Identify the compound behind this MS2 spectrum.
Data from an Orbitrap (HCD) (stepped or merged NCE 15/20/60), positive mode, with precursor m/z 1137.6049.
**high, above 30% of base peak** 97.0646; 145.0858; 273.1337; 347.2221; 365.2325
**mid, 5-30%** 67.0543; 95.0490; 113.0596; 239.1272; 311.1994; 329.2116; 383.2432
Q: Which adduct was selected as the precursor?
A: [M+H]+
Q: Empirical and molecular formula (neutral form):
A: C55H92O24
Q: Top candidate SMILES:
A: COC1CC(OC2CCC3(C)C(=CCC4(O)C3C(O)C(O)C3(C)C(C(C)O)CCC43O)C2)OC(C)C1OC1CC(OC)C(OC2CC(OC)C(OC3OC(C)C(OC4OC(CO)C(O)C(O)C4O)C(OC)C3O)C(C)O2)C(C)O1
